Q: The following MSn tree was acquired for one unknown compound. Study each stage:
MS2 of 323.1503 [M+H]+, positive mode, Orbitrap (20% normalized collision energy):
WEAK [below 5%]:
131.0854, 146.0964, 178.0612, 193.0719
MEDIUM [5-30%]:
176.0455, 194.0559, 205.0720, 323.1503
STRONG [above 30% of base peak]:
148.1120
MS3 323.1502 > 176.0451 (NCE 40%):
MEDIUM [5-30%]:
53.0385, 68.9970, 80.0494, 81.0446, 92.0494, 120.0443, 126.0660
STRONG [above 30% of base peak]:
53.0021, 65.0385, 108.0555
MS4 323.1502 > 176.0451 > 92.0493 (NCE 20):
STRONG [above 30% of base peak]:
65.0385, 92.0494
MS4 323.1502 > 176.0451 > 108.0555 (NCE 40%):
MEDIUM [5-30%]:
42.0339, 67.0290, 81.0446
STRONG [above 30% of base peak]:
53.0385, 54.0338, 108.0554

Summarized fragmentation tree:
C18H19N4O2+ -(C10H13N)-> C8H6N3O2+ -(C3O2)-> C5H6N3+
Candidate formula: C18H18N4O2
Compound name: 2-methyl-6-(3-phenylpyrrolidine-1-carbonyl)-4H,5H-pyrazolo[1,5-a]pyrimidin-5-one
Q: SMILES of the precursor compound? Cc1cc2[nH]c(=O)c(C(=O)N3CCC(c4ccccc4)C3)cn2n1
